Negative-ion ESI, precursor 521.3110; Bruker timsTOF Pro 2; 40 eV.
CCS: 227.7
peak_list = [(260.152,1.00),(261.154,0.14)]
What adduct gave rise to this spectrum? [2M-H]-
Best-fit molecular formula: C13H19N5O
Which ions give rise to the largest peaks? 260.152 C13H18N5O-
